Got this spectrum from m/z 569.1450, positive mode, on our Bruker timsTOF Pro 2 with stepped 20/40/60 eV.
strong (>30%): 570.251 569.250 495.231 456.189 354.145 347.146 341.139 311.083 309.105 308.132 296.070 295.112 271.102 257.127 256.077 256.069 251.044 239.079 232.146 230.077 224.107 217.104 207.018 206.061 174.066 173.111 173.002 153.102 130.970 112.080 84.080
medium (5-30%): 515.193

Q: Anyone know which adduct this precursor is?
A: [2M+Na]+
Q: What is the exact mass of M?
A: 273.0768
Q: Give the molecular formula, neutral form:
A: C12H16ClNO4
Q: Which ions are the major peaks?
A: 230.077 C11H13NNaO3+, 207.018 C9H9ClNaO2+, 84.080 C5H10N+
Q: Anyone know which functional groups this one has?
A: carboxylic acid, amide, furan, aryl chloride
Q: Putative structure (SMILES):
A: CCC(CC)(CNC(=O)c1ccc(Cl)o1)C(=O)O
